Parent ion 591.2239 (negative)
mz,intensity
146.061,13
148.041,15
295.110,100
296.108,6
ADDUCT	[2M-H]-
FORMULA	C17H16N2O3
SMILES	c1c(O)cccc1C(=O)NCC1CC(=O)Nc2ccccc21
INSTRUMENT	Bruker timsTOF Pro 2
COLLISION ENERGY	stepped 20/40/60 eV
CCS	235.1
